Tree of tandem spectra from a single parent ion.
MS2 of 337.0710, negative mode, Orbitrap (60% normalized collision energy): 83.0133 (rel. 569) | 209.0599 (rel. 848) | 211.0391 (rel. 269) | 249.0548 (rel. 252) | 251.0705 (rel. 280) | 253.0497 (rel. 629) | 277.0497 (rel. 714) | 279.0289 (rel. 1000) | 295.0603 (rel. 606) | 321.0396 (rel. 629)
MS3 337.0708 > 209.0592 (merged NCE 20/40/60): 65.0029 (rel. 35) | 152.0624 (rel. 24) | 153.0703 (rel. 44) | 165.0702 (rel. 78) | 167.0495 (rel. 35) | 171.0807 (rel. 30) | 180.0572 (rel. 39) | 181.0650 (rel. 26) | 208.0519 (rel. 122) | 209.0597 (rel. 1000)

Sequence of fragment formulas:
C19H13O6- -(C5H4O4)-> C14H9O2-
Identify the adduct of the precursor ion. [M-H]-. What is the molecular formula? C19H14O6. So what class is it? Phenylpropanoids and polyketides > Neoflavonoids > Neoflavones. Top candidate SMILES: CC(=O)c1c(O)c(C(C)=O)c2oc(=O)cc(-c3ccccc3)c2c1O. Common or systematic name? 6,8-diacetyl-5,7-dihydroxy-4-phenyl-2H-chromen-2-one.
